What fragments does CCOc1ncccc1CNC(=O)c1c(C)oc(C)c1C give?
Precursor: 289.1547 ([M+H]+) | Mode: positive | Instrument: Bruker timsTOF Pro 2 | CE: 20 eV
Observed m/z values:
Dominant [over 30%] at m/z 137.0603.
Intermediate [5 to 30%] at m/z 289.1547 136.0762 108.0447.
Minor [up to 5%] at m/z 261.1241.
